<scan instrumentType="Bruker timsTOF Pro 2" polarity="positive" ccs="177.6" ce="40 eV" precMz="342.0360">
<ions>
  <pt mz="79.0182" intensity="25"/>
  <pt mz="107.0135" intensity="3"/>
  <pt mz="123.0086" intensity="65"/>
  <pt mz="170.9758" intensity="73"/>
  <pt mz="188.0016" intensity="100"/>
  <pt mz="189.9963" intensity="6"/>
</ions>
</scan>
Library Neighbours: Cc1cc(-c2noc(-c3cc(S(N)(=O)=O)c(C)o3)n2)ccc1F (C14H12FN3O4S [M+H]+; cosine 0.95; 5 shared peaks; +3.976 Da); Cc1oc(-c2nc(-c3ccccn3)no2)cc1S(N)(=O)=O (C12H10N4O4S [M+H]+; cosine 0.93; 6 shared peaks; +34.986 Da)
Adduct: [M+H]+
Formula: C13H9F2N3O4S
Smiles: Cc1oc(-c2nc(-c3ccc(F)c(F)c3)no2)cc1S(N)(=O)=O
